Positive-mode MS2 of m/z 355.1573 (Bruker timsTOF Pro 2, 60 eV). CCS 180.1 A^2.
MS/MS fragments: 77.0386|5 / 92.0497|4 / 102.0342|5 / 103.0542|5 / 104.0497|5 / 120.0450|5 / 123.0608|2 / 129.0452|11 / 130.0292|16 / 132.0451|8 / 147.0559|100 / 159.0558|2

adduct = [M+H]+
neutral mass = 354.1492
precursor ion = C19H20FN4O2+
diagnostic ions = 77.0386 = phenyl
formula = C19H19FN4O2
smiles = CN(Cc1nc2ccccc2c(=O)[nH]1)C(=O)NCCc1ccccc1F
name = 1-[2-(2-fluorophenyl)ethyl]-3-methyl-3-[(4-oxo-3,4-dihydroquinazolin-2-yl)methyl]urea
